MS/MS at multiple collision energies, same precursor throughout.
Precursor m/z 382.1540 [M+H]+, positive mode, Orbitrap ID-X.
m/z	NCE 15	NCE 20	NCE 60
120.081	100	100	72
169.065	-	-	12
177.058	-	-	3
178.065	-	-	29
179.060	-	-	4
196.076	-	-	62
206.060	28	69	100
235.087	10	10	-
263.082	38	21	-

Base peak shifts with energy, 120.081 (C8H10N+) first, then 206.060 (C14H8NO+) at the top of the ramp.
fragments: 263.082 C16H11N2O2+; 235.087 C15H11N2O+; 206.060 C14H8NO+; 196.076 C13H10NO+; 178.065 C13H8N+; 120.081 C8H10N+
formula: C24H19N3O2
smiles: c1ccc(C#N)c(-c2ccccc2C(=O)NCC(=O)N2CCc3ccccc32)c1
